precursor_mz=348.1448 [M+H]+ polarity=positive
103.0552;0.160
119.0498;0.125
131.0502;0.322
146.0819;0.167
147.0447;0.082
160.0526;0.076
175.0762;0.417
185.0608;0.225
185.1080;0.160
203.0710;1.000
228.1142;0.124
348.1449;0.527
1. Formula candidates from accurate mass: C12H27Cl2N3O4 (-1.0 ppm), C18H21NO6 (+1.8 ppm), C12H22F4N3O2P (-3.0 ppm), C14H22F5NOS (+9.5 ppm); 64 CHNOPSFCl formulas within 10 ppm
2. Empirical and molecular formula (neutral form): C18H21NO6
3. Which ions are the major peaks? 203.0710 C12H11O3+; 185.0608 C12H9O2+; 175.0762 C11H11O2+; 146.0819 C6H12NO3+; 131.0502 C9H7O+
4. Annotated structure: O=C(C1CC1c1ccc2c(c1)OCCO2)N1CCC(O)(C(=O)O)CC1
5. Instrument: Bruker timsTOF Pro 2
6. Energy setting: 20/40/60 eV combined
7. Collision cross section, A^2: 186.3
